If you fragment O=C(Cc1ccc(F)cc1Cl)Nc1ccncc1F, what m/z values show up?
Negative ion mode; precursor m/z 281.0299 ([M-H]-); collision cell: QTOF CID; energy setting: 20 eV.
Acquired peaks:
-----
111.0359; 3 C5H4FN2-
143.0069; 100 C7H5ClF-
168.9865; 5 C8H3ClFO-
225.0471; 23 C13H6FN2O-
245.0536; 28 C13H7F2N2O-
261.0234; 32 C13H7ClFN2O-
281.0298; 25 C13H8ClF2N2O-
-----
Ion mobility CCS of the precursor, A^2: 159.0
